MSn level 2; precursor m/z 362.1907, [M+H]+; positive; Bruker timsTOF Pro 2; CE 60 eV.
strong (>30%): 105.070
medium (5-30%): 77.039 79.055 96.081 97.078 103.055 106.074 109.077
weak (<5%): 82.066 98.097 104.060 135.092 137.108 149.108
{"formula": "C19H27N3O2S", "groups": "sulfonamide; benzene ring; piperidine; pyrazole", "smiles": "Cc1ccc(S(=O)(=O)N2CCC(Cn3nc(C)cc3C)CC2)c(C)c1"}
